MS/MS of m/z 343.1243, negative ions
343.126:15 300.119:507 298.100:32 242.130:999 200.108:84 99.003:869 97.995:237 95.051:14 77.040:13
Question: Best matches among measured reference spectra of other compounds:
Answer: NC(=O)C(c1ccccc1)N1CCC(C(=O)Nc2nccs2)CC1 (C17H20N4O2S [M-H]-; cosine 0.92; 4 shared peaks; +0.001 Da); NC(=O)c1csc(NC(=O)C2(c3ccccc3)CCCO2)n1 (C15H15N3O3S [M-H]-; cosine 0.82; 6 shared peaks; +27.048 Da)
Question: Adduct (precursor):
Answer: [M-H]-
Question: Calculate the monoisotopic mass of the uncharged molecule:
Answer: 344.1307
Question: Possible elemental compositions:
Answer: C17H20N4O2S (+2.6 ppm), C13H26ClFN2O3S (-6.1 ppm), C14H16N8O3 (-8.6 ppm), C22H20N2S (-9.1 ppm); 72 CHNOPSFCl formulas within 10 ppm
Question: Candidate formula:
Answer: C17H20N4O2S
Question: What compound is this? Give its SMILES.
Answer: NC(=O)C(c1ccccc1)N1CCCC(C(=O)Nc2nccs2)C1
Question: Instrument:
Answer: Bruker timsTOF Pro 2
Question: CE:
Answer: 40 eV
Question: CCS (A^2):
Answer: 180.3
